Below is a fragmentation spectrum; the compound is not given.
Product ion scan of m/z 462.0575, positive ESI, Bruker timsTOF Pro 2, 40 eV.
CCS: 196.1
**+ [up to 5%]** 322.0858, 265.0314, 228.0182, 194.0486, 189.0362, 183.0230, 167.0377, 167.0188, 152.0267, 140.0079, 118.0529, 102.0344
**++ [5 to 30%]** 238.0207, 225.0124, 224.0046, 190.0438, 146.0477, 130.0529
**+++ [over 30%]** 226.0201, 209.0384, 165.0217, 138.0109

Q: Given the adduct [M+H]+, what is the neutral mass? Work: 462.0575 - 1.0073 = 461.0502 Da.
Formula: C18H16ClN7O2S2, +1.5 ppm, RDBE 14 (one of 378 candidates at 10 ppm).
Taking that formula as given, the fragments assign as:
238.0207 C10H9ClN3S+, loss of C8H8N4O2S
226.0201 C9H9ClN3S+, loss of C9H8N4O2S
224.0046 C9H7ClN3S+, loss of C9H10N4O2S
190.0438 C9H8N3S+, loss of C9H9ClN4O2S
For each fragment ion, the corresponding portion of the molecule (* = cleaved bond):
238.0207 *CSc1nnc(-c2ccccc2Cl)n1C
226.0201 *Sc1nnc(-c2ccccc2Cl)n1C
224.0046 *Sc1nnc(-c2ccccc2Cl)n1C
190.0438 *Sc1nnc(-c2ccccc2*)n1C
Candidate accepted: Cn1c(SCc2nnnn2-c2ccc(S(C)(=O)=O)cc2)nnc1-c1ccccc1Cl, C18H16ClN7O2S2.
